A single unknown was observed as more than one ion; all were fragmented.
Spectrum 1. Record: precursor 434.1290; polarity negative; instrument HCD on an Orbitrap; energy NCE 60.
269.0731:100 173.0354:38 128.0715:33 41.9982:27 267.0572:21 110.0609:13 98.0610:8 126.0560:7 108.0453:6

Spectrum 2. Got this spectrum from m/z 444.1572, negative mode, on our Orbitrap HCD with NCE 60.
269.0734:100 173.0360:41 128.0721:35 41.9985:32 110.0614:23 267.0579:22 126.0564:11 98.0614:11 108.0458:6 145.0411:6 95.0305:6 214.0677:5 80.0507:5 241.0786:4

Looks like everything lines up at 399.1596 from 434.1290 as [M+Cl]-; 399.1590 from 444.1572 as [M+HCOO]- neutral.
FORMULA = C21H22FN3O4
FRAGMENTS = from the [M+Cl]- precursor, 269.0731 C15H10FN2O2-, 173.0354 C9H5N2O2-, 128.0715 C6H10NO2-, 110.0609 C6H8NO-, 41.9982 CNO-
SMILES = NC(=O)C1(CNC(=O)c2cccc(NC(=O)c3ccc(F)cc3)c2)CCOCC1
